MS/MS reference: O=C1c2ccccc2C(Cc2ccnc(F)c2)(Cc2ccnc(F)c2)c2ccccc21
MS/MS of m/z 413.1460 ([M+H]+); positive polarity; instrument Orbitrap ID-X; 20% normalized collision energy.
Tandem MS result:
m/e: 111.048 302.098 303.106 413.147
Int.: 31.6 18.0 100.0 7.0
ann: [C6H6FN+] [C20H13FNO+] [C20H14FNO+] [C26H19F2N2O+]
